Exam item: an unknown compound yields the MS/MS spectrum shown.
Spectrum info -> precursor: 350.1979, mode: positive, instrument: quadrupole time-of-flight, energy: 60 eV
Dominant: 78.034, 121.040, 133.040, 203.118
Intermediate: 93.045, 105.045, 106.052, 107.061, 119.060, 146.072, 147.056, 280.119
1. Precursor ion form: [M+H]+
2. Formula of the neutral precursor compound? C20H23N5O
3. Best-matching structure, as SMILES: Cc1cc2[nH]ncc2cc1NC(=O)c1ccc(N2CCCCCC2)nc1
